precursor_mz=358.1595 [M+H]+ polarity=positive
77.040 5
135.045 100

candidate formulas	C19H23N3O2S (+3.2 ppm), C15H23N3O7 (-3.9 ppm), C12H24FN3O8 (-7.1 ppm), C14H28ClNO7 (-9.0 ppm); 66 CHNOPSFCl formulas within 10 ppm
formula	C19H23N3O2S
diagnostic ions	135.045 = methylenedioxybenzyl or methoxybenzoyl; 77.040 = phenyl
name	N-{6-azaspiro[2.5]octan-1-yl}-2-methoxy-N-[(1,3-thiazol-2-yl)methyl]benzamide
smiles	s1ccnc1CN(C(=O)c1ccccc1OC)C1CC12CCNCC2
instrument	Bruker timsTOF Pro 2
collision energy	40 eV
ccs	181.1
